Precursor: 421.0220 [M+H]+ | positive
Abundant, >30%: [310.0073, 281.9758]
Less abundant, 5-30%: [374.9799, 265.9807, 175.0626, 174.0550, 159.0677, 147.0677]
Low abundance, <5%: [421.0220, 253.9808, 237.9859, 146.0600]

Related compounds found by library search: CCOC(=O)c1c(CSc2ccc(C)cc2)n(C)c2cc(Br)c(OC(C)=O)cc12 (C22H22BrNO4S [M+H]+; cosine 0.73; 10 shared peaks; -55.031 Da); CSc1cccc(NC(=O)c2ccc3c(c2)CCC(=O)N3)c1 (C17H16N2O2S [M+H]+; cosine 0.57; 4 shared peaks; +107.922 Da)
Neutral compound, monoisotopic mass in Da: 420.0143
Neutral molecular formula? C18H17BrN2O3S
Formula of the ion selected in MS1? C18H18BrN2O3S+
MS2 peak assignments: 374.9799 C16H12BrN2O2S+; 310.0073 C13H13BrNO3+; 281.9758 C11H9BrNO3+; 265.9807 C11H9BrNO2+; 253.9808 C10H9BrNO2+; 237.9859 C10H9BrNO+
Which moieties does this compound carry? ester, phenol, thioether, benzene ring, pyridine, indole, aryl bromide
Top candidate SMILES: CCOC(=O)c1c(CSc2ccccn2)n(C)c2cc(Br)c(O)cc12
Molecule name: ethyl 6-bromo-5-hydroxy-1-methyl-2-[(pyridin-2-ylsulfanyl)methyl]-1H-indole-3-carboxylate
MS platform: Orbitrap ID-X, MSn scans merged into one pseudo-MS2
CE: merged NCE 15/20/40/60
